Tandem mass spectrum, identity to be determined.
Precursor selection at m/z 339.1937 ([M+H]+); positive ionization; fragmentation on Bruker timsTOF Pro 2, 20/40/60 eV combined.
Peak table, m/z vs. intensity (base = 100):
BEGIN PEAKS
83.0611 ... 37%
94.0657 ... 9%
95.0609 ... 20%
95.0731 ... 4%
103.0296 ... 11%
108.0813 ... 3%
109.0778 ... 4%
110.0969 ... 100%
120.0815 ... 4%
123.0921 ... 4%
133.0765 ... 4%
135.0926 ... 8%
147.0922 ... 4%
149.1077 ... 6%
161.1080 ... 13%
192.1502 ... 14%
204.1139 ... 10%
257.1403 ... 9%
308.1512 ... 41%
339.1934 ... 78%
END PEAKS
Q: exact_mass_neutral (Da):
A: 338.1855
Q: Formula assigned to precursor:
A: C18H23N6O+
Q: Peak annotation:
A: 308.1512 C17H18N5O+, 192.1502 C11H18N3+, 110.0969 C7H12N+, 95.0609 C5H7N2+, 83.0611 C4H7N2+
Q: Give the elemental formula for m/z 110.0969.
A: C7H12N+
Q: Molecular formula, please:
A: C18H22N6O
Q: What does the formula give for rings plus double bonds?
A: 11
Q: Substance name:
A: 5-cyano-N-{[(2R,3S)-1-methyl-2-(1-methyl-1H-imidazol-5-yl)piperidin-3-yl]methyl}pyridine-2-carboxamide
Q: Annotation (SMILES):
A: CN1CCCC(CNC(=O)c2ccc(C#N)cn2)C1c1cncn1C
